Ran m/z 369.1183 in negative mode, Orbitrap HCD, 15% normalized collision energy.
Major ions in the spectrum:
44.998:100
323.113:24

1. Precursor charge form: [M+HCOO]-
2. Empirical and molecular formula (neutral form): C15H15F3N4O
3. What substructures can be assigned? amide; benzene ring; pyrazole; trifluoromethyl
4. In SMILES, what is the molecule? Nc1cn(Cc2ccc(C(=O)NC3CC3)cc2)nc1C(F)(F)F
